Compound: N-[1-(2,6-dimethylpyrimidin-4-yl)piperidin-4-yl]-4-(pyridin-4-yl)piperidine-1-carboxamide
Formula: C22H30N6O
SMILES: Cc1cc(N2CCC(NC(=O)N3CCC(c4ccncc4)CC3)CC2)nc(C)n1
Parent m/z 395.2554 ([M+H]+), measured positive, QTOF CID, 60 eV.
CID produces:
≤ 5 %: 107.060 [C6H7N2+]	109.076 [C6H9N2+]	130.065 [C9H8N+]	131.073 [C9H9N+]	138.067 [C6H8N3O+]	144.082 [C10H10N+]	146.097 [C10H12N+]	162.103 [C9H12N3+]	164.082
> 30 %: 136.087 [C7H10N3+]	190.135 [C11H16N3+]	233.140 [C12H17N4O+]
CCS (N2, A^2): 212.3
